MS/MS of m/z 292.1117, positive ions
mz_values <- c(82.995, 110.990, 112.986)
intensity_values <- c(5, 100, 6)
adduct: [M+H]+
neutral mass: 291.1041
formula: C14H17N3O2S
fragments: 110.990 C5H3OS+; 82.995 C4H3S+
smiles: CC(C)c1nc(C2CCCN2C(=O)c2ccsc2)no1
instrument: Bruker timsTOF Pro 2
collision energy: 40 eV
ccs: 164.8
